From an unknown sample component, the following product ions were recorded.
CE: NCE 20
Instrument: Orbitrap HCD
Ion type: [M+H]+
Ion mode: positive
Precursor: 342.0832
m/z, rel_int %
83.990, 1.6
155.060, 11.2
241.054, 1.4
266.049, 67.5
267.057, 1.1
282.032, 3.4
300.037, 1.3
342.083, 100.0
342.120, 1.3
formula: C16H15N5S2
smiles: CC(C)SCc1nnc2sc(-c3cccc4cccnc34)nn12
